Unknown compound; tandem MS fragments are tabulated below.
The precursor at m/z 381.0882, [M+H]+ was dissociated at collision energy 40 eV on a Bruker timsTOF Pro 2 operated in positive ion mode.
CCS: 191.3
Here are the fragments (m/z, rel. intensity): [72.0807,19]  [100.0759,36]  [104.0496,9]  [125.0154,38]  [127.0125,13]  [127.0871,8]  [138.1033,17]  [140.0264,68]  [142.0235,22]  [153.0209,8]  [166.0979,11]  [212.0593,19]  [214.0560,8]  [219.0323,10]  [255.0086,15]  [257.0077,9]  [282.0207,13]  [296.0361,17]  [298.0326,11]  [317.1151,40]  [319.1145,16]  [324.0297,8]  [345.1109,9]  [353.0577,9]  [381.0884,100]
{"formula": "C17H18Cl2N4O2", "smiles": "CCN1CCN(c2cnn(-c3ccc(C)c(Cl)c3)c(=O)c2Cl)CC1=O", "name": "4-chloro-2-(3-chloro-4-methylphenyl)-5-(4-ethyl-3-oxopiperazin-1-yl)-2,3-dihydropyridazin-3-one"}
